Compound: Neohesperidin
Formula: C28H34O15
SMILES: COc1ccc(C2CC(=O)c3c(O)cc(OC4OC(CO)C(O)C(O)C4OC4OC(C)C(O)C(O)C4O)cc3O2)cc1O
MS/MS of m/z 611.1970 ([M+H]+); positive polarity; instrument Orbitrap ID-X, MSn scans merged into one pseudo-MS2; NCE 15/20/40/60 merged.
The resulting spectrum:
high | 153.0182; 303.0867
mid | 67.0178; 68.9971; 71.0489; 85.0282; 89.0386; 117.0335; 129.0544; 145.0285; 171.0289; 177.0548; 179.0341; 195.0290; 263.0551
low | 149.0598
